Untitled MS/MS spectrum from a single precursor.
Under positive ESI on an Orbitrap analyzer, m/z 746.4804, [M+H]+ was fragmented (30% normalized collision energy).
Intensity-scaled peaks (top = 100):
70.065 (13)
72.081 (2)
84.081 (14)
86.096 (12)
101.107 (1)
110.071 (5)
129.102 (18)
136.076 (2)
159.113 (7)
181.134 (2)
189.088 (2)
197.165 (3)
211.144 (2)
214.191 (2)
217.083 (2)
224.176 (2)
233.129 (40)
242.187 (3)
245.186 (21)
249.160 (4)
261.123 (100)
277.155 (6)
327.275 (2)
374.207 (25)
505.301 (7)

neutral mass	745.4738
diagnostic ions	86.096 = leucine/isoleucine immonium; 70.065 = pyrrolinium (proline/pyrrolidine immonium)
formula	C38H63N7O8
rdbe	11
class	Organic acids and derivatives > Carboxylic acids and derivatives > Amino acids, peptides, and analogues
smiles	CCC(C)C(NC(=O)C(N)CCCCN)C(=O)N1CCCC1C(=O)NC(Cc1ccc(O)cc1)C(=O)NC(C(=O)NC(CC(C)C)C(=O)O)C(C)CC
name	Neuromedin N
